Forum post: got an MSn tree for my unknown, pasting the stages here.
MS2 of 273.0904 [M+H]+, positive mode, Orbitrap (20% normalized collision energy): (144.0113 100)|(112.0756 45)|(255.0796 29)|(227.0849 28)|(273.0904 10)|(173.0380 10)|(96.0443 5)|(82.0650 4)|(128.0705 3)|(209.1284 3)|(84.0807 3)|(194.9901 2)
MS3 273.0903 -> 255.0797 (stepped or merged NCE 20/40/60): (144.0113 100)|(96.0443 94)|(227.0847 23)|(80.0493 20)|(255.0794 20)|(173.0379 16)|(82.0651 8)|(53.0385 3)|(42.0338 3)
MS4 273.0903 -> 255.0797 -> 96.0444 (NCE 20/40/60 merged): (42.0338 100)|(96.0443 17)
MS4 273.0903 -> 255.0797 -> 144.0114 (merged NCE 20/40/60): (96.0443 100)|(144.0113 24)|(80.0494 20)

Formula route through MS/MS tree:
C11H17N2O4S+ -(H2O)-> C11H15N2O3S+ -(C6H9NO2S)-> C5H6NO+
C11H17N2O4S+ -(H2O)-> C11H15N2O3S+ -(C6H9NO)-> C5H6NO2S+
{"formula": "C11H16N2O4S", "smiles": "S(=O)(=O)(c1ccn(C)c1)N1CCC(C(=O)O)CC1"}
